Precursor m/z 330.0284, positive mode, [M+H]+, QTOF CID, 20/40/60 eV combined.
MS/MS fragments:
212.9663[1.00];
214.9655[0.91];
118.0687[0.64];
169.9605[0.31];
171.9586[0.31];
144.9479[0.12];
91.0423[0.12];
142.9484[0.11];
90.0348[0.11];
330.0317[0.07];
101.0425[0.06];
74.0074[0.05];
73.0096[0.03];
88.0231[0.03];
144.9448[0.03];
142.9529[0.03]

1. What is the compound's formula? C12H16BrN3OS
2. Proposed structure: Cc1nc(NC(=O)N2CCCSCC2)ccc1Br
3. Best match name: N-(5-bromo-6-methylpyridin-2-yl)-1,4-thiazepane-4-carboxamide
